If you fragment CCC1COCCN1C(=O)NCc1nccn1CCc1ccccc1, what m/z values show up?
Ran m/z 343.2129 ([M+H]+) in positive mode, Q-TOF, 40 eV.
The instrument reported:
79.0541	3
103.0542	3
105.0704	100
185.1077	39
228.1135	34
Collision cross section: 179.3
